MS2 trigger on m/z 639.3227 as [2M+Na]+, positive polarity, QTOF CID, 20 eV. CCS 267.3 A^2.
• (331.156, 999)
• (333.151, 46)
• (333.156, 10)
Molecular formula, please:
C15H24N4OS
Determine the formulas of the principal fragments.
331.156 C15H24N4NaOS+
Rings/DBs:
6
